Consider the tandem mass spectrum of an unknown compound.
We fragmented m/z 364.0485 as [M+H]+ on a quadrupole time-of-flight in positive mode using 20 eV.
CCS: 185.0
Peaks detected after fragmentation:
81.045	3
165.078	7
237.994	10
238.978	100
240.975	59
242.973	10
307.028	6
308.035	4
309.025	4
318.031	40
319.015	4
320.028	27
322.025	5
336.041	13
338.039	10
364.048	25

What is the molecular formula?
C14H11Cl2N7O
Structure, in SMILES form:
O=C(NC1(c2nnn[nH]2)CC1)c1ccn(-c2ccc(Cl)cc2Cl)n1
